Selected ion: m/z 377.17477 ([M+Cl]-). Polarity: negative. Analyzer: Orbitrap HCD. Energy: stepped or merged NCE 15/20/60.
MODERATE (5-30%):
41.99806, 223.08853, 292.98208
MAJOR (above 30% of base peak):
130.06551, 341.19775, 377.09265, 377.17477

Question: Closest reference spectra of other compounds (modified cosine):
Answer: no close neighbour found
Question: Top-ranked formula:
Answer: C19H26N4O2
Question: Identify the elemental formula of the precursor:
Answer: C19H26ClN4O2-
Question: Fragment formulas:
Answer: 341.19775 C19H25N4O2-, 130.06551 C9H8N-, 41.99806 CNO-
Question: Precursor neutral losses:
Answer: ClH (hydrogen chloride) to 341.19775
Question: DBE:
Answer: 9
Question: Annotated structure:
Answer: CC(=O)N(C)C1CCN(C(=O)NCCc2cccc3[nH]ccc23)CC1
